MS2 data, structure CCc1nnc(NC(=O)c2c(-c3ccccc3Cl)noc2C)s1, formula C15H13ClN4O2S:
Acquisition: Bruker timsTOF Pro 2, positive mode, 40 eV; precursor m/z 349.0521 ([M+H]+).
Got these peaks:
ABUNDANT:
178.006
LESS ABUNDANT:
130.044,150.011,156.023
LOW ABUNDANCE:
241.030
CCS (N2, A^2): 177.8
